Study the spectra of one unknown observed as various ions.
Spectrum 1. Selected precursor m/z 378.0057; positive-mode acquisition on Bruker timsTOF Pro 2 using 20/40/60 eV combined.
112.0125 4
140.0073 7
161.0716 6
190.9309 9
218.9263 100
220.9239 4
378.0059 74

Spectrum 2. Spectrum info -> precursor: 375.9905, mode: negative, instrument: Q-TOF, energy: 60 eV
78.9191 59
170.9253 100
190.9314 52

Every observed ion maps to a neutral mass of 376.9984 from 378.0057 as [M+H]+; 376.9978 from 375.9905 as [M-H]-.
{"formula": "C16H10BrF2N3O", "fragments": "from the [M+H]+ precursor, 218.9263 C7H2BrF2O+; 190.9309 C6H2BrF2+; 112.0125 C6H2F2+", "smiles": "O=C(Nc1ccnn1-c1ccccc1)c1c(F)cc(Br)cc1F"}
